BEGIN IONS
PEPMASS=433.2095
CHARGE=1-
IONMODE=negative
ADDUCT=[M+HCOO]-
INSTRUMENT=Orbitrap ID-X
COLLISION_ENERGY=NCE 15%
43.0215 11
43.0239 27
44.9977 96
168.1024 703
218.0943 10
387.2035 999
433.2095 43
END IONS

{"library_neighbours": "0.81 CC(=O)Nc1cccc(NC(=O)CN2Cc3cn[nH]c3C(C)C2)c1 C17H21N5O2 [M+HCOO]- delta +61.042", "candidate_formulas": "C11H30FN8O4P (+0.3 ppm), C20H34ClFN2S (-0.6 ppm), C20H28N4O4 (+0.6 ppm), C20H36O3S2 (+1.8 ppm), C21H29FN4S (+4.1 ppm); 35 CHNOPSFCl formulas within 5 ppm", "formula": "C20H28N4O4", "precursor_ion": "C21H29N4O6-", "smiles": "O=C(NCC1(O)CCCCCC1)Nc1ccc2nc(N3CCOCC3)oc2c1"}
